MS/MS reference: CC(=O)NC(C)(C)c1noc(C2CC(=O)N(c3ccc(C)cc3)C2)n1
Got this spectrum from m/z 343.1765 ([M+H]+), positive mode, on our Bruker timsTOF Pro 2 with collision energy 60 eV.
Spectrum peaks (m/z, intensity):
5 to 30% at m/z 118.065 [C8H8N+],130.066 [C9H8N+],132.045 [C8H6NO+],146.097 [C10H12N+],174.092 [C11H12NO+].
over 30% at m/z 91.054 [C7H7+],120.081 [C8H10N+],131.074 [C9H9N+].
Ion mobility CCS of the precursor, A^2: 176.4
